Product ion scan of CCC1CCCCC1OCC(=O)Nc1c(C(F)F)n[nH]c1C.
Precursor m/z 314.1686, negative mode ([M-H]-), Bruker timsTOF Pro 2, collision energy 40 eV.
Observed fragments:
W 0-5% | 120.047, 146.036 [C7H4N3O-], 163.038, 123.081 [C8H11O-]
M 5-30% | 148.051 [C7H6N3O-], 127.112 [C8H15O-], 134.036 [C6H4N3O-], 119.048 [C8H7O-], 274.157 [C15H20N3O2-]
S 30-100% | 147.044, 125.097 [C8H13O-]
